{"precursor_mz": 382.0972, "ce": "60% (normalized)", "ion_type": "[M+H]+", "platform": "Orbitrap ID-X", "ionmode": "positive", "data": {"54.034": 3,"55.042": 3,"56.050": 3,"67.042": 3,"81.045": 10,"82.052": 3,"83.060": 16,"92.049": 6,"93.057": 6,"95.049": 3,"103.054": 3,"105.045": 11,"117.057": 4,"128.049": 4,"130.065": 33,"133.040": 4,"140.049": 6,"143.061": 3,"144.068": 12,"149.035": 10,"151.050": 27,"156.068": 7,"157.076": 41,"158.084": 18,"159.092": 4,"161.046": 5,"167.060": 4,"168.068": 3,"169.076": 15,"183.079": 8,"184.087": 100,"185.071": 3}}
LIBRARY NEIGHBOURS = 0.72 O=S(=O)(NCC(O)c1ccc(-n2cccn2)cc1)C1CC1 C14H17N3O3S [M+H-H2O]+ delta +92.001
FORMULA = C18H15N5O3S
FRAGMENTS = 184.087 C11H10N3+, 169.076 C11H9N2+, 158.084 C10H10N2+, 157.076 C10H9N2+, 144.068 C9H8N2+, 140.049 C10H6N+, 105.045 C6H5N2+, 81.045 C4H5N2+
SMILES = c12c(cnn1-c1ccccc1)CN(S(=O)(=O)c1ccc3[nH]c(=O)[nH]c3c1)C2
